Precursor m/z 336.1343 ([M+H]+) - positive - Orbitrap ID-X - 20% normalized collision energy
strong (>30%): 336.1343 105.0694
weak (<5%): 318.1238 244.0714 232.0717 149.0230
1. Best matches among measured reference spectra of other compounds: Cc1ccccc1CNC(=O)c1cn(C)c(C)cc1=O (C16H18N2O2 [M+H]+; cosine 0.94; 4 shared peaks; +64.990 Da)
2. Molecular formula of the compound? C19H17N3O3
3. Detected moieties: amide; benzene ring; pyrazole
4. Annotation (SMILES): c1cn(Cc2ccccc2C)nc1NC(=O)c1ccc2c(c1)OCO2
